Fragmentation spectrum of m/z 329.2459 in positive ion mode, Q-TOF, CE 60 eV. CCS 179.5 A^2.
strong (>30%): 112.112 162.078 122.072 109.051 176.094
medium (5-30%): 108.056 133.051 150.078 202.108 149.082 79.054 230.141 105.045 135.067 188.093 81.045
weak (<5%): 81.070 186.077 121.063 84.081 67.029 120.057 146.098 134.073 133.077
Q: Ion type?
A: [M+H]+
Q: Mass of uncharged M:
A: 328.2375
Q: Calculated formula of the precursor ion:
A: C18H29N6+
Q: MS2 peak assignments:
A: 230.141 C12H16N5+, 202.108 C10H12N5+, 176.094 C8H10N5+, 162.078 C7H8N5+, 150.078 C6H8N5+, 133.051 C6H5N4+, 112.112 C7H14N+, 79.054 C6H7+
Q: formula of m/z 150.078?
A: C6H8N5+
Q: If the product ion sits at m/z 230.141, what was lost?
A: C6H13N
Q: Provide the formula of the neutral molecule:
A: C18H28N6
Q: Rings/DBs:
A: 8
Q: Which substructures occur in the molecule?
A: tertiary amine, aniline nitrogen, piperidine, pyrimidine
Q: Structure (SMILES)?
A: Cc1cc(N2CCCC(CN3CCCCCC3)C2)n2ncnc2n1
